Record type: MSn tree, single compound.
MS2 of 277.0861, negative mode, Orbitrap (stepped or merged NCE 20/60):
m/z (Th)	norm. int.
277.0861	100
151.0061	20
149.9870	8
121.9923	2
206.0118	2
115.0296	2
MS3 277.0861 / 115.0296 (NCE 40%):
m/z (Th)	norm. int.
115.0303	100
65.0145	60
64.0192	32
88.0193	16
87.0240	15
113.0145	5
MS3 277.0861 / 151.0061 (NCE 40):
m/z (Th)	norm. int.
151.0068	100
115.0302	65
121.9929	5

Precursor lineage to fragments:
C13H14ClN4O-, minus C6H11ClN2O gives C7H3N2-
C13H14ClN4O-, minus C6H10N2O gives C7H4ClN2-
{"adduct": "[M-H]-", "formula": "C13H15ClN4O", "smiles": "CN1CCN(C(=O)c2n[nH]c3ccc(Cl)cc23)CC1"}
